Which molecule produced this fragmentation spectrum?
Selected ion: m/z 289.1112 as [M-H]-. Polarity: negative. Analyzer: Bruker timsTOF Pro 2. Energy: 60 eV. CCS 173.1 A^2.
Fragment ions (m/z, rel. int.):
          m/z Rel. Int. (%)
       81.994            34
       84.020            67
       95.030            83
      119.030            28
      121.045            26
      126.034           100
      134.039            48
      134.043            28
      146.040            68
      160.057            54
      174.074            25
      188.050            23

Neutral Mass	290.1179
Precursor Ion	C14H14FN4O2-
Fragments	174.074 C11H9FN-, 160.057 C10H7FN-, 134.043 C8H5FN-, 95.030 C6H4F-, 84.020 C2H2N3O-
Formula	C14H15FN4O2
Rdbe	9
Groups	amide; benzene ring; pyrrolidine; aryl fluoride
Smiles	CC1CC(c2ccc(F)cc2)CN1C(=O)c1nc(=O)[nH][nH]1
